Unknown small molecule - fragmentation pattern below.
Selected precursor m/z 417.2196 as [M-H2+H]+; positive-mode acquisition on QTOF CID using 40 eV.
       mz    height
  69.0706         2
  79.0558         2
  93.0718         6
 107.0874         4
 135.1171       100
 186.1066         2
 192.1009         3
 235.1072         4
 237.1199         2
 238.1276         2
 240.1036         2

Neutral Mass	418.2290
Precursor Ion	C23H33N2O3S+
Fragments	235.1072 C12H15N2O3+, 135.1171 C10H15+
Formula	C23H34N2O3S
Rdbe	8
Groups	amide, imide, thioether
Smiles	CSCCC(C(=O)NC12CC3CC(CC(C3)C1)C2)N1C(=O)C2CCCCC2C1=O
